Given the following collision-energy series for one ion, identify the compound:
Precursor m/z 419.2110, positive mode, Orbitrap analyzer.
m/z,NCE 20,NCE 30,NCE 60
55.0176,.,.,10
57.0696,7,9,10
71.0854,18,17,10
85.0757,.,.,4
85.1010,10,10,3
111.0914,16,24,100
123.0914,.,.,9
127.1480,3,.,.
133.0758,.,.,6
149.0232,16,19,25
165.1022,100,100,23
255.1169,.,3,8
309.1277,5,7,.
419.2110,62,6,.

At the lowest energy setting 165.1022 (C9H13N2O+) is the base peak; at the highest, 111.0914 (C6H11N2+) is.
adduct: [M+H]+
fragments: 165.1022 C9H13N2O+, 111.0914 C6H11N2+
formula: C21H30N4O3S
smiles: Cc1ccc(S(=O)(=O)N2CCN(C(=O)CCn3nc(C)c(C)c3C)CC2)cc1C
